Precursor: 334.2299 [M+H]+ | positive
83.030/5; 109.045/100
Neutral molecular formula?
C19H28FN3O
Structural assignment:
CNCC1CCCN(C(=O)C2CCCN2Cc2ccc(F)cc2)C1
Instrument:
Bruker timsTOF Pro 2
Collision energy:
60 eV
Collision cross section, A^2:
178.7
